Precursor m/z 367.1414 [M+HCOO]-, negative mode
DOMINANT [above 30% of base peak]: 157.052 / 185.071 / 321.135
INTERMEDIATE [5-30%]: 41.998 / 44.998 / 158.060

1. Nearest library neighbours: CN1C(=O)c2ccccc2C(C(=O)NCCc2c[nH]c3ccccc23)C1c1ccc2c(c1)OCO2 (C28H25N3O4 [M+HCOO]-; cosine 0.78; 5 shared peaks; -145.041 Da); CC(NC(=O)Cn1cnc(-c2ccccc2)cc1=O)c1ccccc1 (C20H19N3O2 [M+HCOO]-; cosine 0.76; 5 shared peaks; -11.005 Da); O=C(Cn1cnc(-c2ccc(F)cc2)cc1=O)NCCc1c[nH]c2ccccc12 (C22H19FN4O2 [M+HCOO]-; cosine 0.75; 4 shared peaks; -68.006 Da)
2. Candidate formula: C18H18N4O2
3. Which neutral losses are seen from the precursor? CH2O2 (formic acid from the adduct) to 321.135
4. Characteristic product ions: 41.998 = cyanate
5. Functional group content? amide; benzene ring
6. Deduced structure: O=C(Cn1cc(-c2ccccc2)ncc1=O)NCCn1cccc1
7. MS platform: Orbitrap ID-X
8. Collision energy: stepped or merged NCE 15/20/60
